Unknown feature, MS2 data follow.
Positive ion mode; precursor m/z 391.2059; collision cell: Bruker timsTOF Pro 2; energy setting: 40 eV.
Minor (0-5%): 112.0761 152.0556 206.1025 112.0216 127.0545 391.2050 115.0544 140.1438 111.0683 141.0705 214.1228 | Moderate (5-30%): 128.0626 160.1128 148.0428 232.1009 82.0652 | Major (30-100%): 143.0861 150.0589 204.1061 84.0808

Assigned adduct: [M+H]+. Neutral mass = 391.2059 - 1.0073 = 390.1986 Da.
Entry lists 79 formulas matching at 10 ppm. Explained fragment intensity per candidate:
C16H25F3N6O2 -1.2 ppm, 98%
C19H24F2N6O +1.7 ppm, 97%
C12H32FN6O3PS +2.0 ppm, 93%
C21H30N2O3S +2.3 ppm, 98%
C19H27FN6S -4.0 ppm, 93%
Peak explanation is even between C21H30N2O3S and C16H25F3N6O2. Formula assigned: C21H30N2O3S (+2.3 ppm, RDBE 8).
Subformula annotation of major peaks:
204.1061 C9H18NO2S+, loss of C12H13NO
150.0589 C5H12NO2S+, loss of C16H19NO
143.0861 C11H11+, loss of C10H20N2O3S
128.0626 C10H8+, loss of C11H23N2O3S
84.0808 C5H10N+, loss of C16H21NO3S; tetrahydropyridinium (piperidine type)
Spectrum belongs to (1S,8S)-9-[1-(butane-1-sulfonyl)piperidine-4-carbonyl]-9-azatricyclo[6.2.2.0,2,7]dodeca-2,4,6-triene (C21H30N2O3S); structure given as CCCCS(=O)(=O)N1CCC(C(=O)N2CC3CCC2c2ccccc23)CC1.
